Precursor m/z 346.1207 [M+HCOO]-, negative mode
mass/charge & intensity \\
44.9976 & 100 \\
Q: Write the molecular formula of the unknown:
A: C16H16FN3O2
Q: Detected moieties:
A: aniline nitrogen, nitrile, benzene ring, pyridine, morpholine, aryl fluoride
Q: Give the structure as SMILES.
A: CCn1cc(C#N)c(=O)c2cc(F)c(N3CCOCC3)cc21
Q: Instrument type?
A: Orbitrap ID-X
Q: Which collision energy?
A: NCE 15
